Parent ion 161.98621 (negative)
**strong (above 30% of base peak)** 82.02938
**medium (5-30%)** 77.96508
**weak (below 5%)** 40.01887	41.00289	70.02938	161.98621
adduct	[M-H]-
neutral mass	162.9939
formula	C4H5NO4S
fragments	82.02938 C4H4NO-, 77.96508 NO2S-, 40.01887 C2H2N-
class	Organic acids and derivatives > Organic sulfuric acids and derivatives
groups	lactam; sulfonamide
name	Acesulfame
smiles	CC1=CC(=O)NS(=O)(=O)O1
instrument	Orbitrap ID-X
collision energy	NCE 30%
